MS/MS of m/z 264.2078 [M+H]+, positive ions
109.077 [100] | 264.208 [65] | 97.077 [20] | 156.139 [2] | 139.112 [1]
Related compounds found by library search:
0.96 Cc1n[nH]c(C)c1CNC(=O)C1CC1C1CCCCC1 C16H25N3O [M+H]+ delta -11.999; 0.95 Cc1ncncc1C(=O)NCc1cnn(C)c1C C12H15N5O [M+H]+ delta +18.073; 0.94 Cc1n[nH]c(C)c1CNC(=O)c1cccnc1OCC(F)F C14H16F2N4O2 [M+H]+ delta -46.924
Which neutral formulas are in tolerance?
C12H26FN3O2 (-1.5 ppm), C15H25N3O (+2.9 ppm), C13H30NO2P (-3.4 ppm), C14H30ClNO (-4.1 ppm), C12H29N3OS (-9.9 ppm); 6 CHNOPSFCl formulas within 10 ppm
Identify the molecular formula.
C15H25N3O
Rings/DBs:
5
Tentative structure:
Cc1n[nH]c(C)c1CNC(=O)CC1CCCCC1C
Compound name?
N-[(3,5-dimethyl-1H-pyrazol-4-yl)methyl]-2-(2-methylcyclohexyl)acetamide
Instrument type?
Bruker timsTOF Pro 2
Energy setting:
20 eV
Collision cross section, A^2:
172.9
